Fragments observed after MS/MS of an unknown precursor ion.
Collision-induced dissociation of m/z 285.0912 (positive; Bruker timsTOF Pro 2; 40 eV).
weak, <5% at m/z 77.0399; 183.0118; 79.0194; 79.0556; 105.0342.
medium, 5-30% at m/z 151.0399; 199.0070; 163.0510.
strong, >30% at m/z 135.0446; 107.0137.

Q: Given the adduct [M+H]+, what is the neutral mass? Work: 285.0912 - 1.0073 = 284.0839 Da.
Of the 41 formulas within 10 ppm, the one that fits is C12H16N2O4S (+3.0 ppm, RDBE 6).
Peak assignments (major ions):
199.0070 C8H7O4S+, loss of C4H10N2
135.0446 C8H7O2+, loss of C4H10N2O2S
107.0137 C6H3O2+, loss of C6H14N2O2S
Which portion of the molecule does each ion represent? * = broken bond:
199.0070 *S(=O)(=O)c1ccc2c(c1)OCCO2
135.0446 *c1ccc2c(c1)OCCO2
Match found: C12H16N2O4S / S(=O)(=O)(c1ccc2c(c1)OCCO2)N1CCC(N)C1
